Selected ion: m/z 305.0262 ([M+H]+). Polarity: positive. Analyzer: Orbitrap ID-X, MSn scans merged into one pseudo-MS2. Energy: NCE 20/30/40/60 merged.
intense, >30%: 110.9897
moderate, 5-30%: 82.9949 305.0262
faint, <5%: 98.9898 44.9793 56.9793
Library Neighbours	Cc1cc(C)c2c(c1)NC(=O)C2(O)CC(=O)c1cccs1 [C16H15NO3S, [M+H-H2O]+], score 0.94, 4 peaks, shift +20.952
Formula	C13H9ClN4OS
Precursor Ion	C13H10ClN4OS+
Fragments	110.9897 C5H3OS+, 82.9949 C4H3S+
Groups	benzene ring, thiophene, aryl chloride
Smiles	c1ccc(C(=O)n2nc(-c3ccc(Cl)cc3)nc2N)s1
